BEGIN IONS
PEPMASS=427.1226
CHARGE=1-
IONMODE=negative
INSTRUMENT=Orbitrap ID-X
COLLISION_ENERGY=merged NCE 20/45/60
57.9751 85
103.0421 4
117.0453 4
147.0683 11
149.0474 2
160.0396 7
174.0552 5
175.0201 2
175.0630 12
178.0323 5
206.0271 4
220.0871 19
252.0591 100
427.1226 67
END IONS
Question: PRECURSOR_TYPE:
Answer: [M-H]-
Question: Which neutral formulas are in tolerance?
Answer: C24H20N4O2S (-1.9 ppm), C18H25ClN4O4S (+3.2 ppm), C20H16N10S (+4.4 ppm); 122 CHNOPSFCl formulas within 5 ppm
Question: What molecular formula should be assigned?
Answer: C24H20N4O2S
Question: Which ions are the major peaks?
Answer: 252.0591 C14H10N3S-; 220.0871 C14H10N3-; 160.0396 C9H6NO2-
Question: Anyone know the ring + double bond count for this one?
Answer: 17
Question: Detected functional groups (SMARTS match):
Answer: amide; ketone; thioether; benzene ring
Question: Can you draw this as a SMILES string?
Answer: CC(=O)Nc1ccc(C(=O)CSc2nnc(-c3ccccc3)n2-c2ccccc2)cc1
Question: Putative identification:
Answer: N-(4-{[(4,5-diphenyl-4H-1,2,4-triazol-3-yl)sulfanyl]acetyl}phenyl)acetamide
